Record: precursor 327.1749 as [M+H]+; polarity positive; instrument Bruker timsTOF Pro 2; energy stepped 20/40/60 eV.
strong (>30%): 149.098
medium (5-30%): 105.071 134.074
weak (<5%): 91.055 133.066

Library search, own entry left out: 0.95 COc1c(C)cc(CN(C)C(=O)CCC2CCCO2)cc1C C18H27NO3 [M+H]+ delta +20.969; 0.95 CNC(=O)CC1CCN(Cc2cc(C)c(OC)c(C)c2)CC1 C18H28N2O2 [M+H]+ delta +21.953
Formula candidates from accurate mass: C9H26N8OS2 (+1.6 ppm), C16H26N2O3S (+3.7 ppm), C15H25F3O4 (-8.8 ppm); 37 CHNOPSFCl formulas within 10 ppm
Elemental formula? C16H26N2O3S
Do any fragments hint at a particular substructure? 91.055 = benzyl/tropylium
Determine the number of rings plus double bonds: 5
Translate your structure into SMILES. CCNS(=O)(=O)C1CCN(Cc2cc(C)c(OC)c(C)c2)C1
